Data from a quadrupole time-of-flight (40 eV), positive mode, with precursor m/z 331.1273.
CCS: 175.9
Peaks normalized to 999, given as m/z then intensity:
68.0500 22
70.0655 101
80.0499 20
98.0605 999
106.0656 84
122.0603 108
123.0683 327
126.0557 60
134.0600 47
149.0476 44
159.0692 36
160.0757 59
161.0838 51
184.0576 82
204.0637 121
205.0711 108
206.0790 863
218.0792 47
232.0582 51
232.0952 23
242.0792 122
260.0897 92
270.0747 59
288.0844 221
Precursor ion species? [M+H]+. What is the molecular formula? C15H17F3N2O3. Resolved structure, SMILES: C(Oc1cc(C)ccc1NC(=O)C1CC(=O)N(C)C1)C(F)(F)F.
